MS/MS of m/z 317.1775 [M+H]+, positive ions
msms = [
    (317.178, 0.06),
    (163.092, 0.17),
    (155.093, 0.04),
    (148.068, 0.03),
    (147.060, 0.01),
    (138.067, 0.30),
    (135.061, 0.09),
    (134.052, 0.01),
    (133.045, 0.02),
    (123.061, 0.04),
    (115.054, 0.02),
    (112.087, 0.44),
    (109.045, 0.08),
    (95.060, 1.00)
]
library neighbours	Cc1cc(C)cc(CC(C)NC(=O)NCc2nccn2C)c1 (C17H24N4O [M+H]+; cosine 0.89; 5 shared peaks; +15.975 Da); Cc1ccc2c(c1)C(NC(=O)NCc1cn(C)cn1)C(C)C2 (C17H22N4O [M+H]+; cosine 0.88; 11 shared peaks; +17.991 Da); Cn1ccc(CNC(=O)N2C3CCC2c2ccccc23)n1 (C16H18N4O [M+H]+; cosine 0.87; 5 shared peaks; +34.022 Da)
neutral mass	316.1699
candidate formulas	C17H21FN4O (+0.9 ppm), C17H29FS2 (+2.4 ppm), C14H22F2N4O2 (-2.7 ppm), C12H24N6O2S (+6.6 ppm), C19H24O4 (+8.7 ppm); 26 CHNOPSFCl formulas within 10 ppm
formula	C17H21FN4O
precursor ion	C17H22FN4O+
diagnostic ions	109.045 = fluorobenzyl
name	1-(5-fluoro-2-methyl-1,2,3,4-tetrahydronaphthalen-1-yl)-3-[(1-methyl-1H-imidazol-2-yl)methyl]urea
smiles	CC1CCc2c(F)cccc2C1NC(=O)NCc1nccn1C
instrument	Bruker timsTOF Pro 2
collision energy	stepped 20/40/60 eV
ccs	177.3
